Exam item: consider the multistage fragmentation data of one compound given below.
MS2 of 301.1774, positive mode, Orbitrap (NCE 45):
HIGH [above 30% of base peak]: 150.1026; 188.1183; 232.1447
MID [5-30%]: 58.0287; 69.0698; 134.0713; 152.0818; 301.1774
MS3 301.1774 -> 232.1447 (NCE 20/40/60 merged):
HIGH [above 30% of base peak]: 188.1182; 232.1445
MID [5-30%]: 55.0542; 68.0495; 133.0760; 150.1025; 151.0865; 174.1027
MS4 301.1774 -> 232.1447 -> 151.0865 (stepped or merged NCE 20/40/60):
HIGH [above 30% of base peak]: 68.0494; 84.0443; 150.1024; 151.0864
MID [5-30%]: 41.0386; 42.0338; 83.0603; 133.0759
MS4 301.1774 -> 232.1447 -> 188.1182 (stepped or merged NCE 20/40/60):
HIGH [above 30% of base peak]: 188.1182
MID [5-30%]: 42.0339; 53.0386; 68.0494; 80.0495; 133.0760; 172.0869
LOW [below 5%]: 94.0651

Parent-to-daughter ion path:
C15H21N6O+ -(C2H3N3)-> C13H18N3O+ -(C2H4O)-> C11H14N3+
ADDUCT: [M+H]+
FORMULA: C15H20N6O
SMILES: Cc1cc(NCC2CCC(c3ncn[nH]3)O2)nc(C2CC2)n1
